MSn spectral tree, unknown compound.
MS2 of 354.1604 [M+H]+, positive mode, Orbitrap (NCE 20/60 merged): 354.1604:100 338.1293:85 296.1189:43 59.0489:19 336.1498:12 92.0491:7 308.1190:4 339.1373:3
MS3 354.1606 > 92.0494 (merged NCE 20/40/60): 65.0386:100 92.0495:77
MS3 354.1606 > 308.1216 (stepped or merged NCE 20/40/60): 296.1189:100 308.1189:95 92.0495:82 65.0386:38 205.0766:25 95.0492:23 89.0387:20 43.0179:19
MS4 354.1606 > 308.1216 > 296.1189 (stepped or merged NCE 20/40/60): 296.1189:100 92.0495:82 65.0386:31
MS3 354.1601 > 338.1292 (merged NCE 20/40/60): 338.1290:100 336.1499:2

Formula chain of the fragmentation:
C23H20N3O+ -(H4N3)-> C23H16O+ -(C)-> C22H16O+
C23H20N3O+ -(CH4)-> C22H16N3O+
1. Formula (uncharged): C23H19N3O
2. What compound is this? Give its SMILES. CC(C)(O)c1ccc2c(c1)ncn2-c1cccc(-c2ccccc2C#N)c1
